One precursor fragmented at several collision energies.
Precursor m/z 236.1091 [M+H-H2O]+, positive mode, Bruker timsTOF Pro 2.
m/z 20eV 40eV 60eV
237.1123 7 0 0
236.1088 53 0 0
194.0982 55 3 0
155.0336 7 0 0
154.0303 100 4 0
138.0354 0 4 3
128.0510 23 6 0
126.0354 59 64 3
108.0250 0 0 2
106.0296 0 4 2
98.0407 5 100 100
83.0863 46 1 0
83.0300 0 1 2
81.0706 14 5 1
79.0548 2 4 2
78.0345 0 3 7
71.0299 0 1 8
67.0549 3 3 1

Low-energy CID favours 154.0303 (C7H5FNO2+), whereas high-energy CID favours 98.0407 (C5H5FN+).
{"formula": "C13H16FNO3", "smiles": "O=C(CC1(O)CCCC1)Nc1c(O)cccc1F"}
